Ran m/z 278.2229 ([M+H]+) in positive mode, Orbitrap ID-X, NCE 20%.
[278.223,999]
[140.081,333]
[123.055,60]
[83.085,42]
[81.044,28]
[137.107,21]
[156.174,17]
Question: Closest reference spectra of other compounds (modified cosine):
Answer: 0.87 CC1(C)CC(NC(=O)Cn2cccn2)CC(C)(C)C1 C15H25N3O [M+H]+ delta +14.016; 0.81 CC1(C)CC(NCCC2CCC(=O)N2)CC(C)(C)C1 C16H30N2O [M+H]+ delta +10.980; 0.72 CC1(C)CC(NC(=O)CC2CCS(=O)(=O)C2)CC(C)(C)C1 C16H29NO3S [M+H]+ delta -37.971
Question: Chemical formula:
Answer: C16H27N3O
Question: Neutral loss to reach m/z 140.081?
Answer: C10H18
Question: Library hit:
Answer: 3-(1H-PYRAZOL-4-YL)-N-(3,3,5,5-TETRAMETHYLCYCLOHEXYL)PROPANAMIDE
Question: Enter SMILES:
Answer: CC1(C)CC(NC(=O)CCc2cn[nH]c2)CC(C)(C)C1
